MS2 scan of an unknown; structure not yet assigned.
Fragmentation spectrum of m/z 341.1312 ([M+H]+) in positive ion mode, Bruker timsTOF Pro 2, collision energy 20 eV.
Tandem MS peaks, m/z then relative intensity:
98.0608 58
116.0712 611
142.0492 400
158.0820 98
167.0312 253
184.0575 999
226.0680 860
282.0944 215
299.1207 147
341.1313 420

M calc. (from [M+H]+): 341.1312 - 1.0073 = 340.1239 Da
Mass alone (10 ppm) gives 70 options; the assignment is C16H18F2N2O4, error +1.4 ppm, RDBE 8.
Identify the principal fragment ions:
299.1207 C14H17F2N2O3+, loss of ketene (C2H2O)
282.0944 C14H14F2NO3+, loss of C2H5NO
226.0680 C11H10F2NO2+, loss of C5H9NO2
184.0575 C9H8F2NO+, loss of C7H11NO3
167.0312 C9H5F2O+, loss of C7H14N2O3
158.0820 C7H12NO3+, loss of C9H7F2NO
142.0492 C6H8NO3+, loss of C10H11F2NO
116.0712 C5H10NO2+, loss of C11H9F2NO2
98.0608 C5H8NO+, loss of C11H11F2NO3
The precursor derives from 1-[3-(2,6-difluorophenyl)-3-acetamidopropanoyl]pyrrolidine-3-carboxylic acid (C16H18F2N2O4), SMILES CC(=O)NC(CC(=O)N1CCC(C(=O)O)C1)c1c(F)cccc1F.
